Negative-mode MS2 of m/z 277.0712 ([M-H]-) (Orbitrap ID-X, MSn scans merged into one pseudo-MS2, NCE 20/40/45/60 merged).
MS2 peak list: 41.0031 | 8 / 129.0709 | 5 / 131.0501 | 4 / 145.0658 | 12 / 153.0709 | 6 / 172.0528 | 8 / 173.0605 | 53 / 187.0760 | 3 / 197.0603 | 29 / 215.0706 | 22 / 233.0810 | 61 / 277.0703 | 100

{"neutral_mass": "278.0790", "formula": "C14H14O6", "precursor_ion": "C14H13O6-", "fragments": "233.0810 C13H13O4-; 215.0706 C13H11O3-; 197.0603 C13H9O2-; 173.0605 C11H9O2-; 145.0658 C10H9O-", "rdbe": "8", "class": "Benzene and substituted derivatives / Benzoic acids and derivatives", "smiles": "CC12CC(O)C(O)C=C1c1cc(O)cc(O)c1C(=O)O2", "reported_from": "Alternaria alternata"}
